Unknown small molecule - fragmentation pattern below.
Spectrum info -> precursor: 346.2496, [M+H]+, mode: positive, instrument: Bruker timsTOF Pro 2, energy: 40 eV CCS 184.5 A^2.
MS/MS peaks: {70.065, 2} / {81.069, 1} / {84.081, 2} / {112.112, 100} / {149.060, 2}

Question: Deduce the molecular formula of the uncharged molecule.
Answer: C20H31N3O2
Question: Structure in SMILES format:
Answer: CCOc1cccc(C(=O)N2CCN(CC3CCCCN3C)CC2)c1
